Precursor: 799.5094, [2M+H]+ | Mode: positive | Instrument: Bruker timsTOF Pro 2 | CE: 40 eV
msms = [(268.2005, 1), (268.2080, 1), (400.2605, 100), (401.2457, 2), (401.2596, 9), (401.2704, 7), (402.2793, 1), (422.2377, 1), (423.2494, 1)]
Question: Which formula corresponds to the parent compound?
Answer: C23H33N3O3
Question: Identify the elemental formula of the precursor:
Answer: C46H67N6O6+
Question: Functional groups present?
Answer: amide; lactam; tertiary amine; benzene ring; piperazine
Question: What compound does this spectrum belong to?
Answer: 3-{4-[2-(3-methylphenyl)acetyl]piperazin-1-yl}-1-(oxan-4-yl)piperidin-2-one
Question: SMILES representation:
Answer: Cc1cccc(CC(=O)N2CCN(C3CCCN(C4CCOCC4)C3=O)CC2)c1
